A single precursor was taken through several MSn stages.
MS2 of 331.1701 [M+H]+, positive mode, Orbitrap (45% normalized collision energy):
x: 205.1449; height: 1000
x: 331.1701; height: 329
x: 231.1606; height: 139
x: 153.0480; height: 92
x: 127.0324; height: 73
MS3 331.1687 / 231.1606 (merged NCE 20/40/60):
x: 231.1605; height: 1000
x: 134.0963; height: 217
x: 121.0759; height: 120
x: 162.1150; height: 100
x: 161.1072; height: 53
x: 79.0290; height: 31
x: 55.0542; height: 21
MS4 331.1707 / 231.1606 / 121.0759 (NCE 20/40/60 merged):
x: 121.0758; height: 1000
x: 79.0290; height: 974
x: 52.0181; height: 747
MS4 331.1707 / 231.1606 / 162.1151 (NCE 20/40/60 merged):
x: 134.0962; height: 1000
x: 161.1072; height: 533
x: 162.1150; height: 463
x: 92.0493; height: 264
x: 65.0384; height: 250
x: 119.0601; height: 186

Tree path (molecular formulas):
C16H23N6S+, minus C3H4N2S gives C13H19N4+
Determine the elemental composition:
C16H22N6S
Deduced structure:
Cc1nc(N2CCCC2)cc(N2CCN(c3nccs3)CC2)n1
